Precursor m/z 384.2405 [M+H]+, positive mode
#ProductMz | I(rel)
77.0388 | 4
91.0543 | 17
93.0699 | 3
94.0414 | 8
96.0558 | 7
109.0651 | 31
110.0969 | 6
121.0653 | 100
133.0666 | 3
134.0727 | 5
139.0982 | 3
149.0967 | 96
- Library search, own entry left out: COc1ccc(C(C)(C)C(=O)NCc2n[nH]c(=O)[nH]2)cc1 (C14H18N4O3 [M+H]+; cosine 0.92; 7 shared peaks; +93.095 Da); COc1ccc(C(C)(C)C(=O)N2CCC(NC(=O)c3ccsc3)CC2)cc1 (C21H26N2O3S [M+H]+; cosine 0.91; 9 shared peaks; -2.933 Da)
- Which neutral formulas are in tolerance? C15H35Cl2N7 (+0.3 ppm), C12H31FN9O2P (+2.6 ppm), C21H29N5O2 (+2.9 ppm), C17H34FNO7 (+3.4 ppm), C20H33NO6 (+6.4 ppm); 35 CHNOPSFCl formulas within 10 ppm
- Elemental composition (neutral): C21H29N5O2
- List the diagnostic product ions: 77.0388 = phenyl
- IHD? 10
- SMILES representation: COc1ccc(C(C)(C)C(=O)N2CCC(N(C)Cc3nccc(N)n3)C2)cc1
- Which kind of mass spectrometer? Bruker timsTOF Pro 2
- CE: 60 eV
- CCS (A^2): 191.4
